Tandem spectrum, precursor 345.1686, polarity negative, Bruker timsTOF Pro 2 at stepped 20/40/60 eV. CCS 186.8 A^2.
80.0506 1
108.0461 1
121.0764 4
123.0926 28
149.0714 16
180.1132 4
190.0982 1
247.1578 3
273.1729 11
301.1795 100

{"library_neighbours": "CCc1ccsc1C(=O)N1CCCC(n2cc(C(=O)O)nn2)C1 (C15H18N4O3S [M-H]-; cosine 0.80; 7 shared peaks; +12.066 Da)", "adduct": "[M-H]-", "candidate_formulas": "C16H27F5S (+1.5 ppm), C16H22N6O3 (+1.6 ppm), C16H30N2O2S2 (+2.9 ppm), C12H28ClFN4O4 (-7.0 ppm), C11H20F2N10O (-8.9 ppm); 49 CHNOPSFCl formulas within 10 ppm", "formula": "C16H22N6O3", "neutral_losses": "CO2 (carbon dioxide) to 301.1795", "rdbe": "9", "smiles": "c1c(CCC(=O)N2CCCC(n3cc(C(=O)O)nn3)C2)c(C)nn1C"}
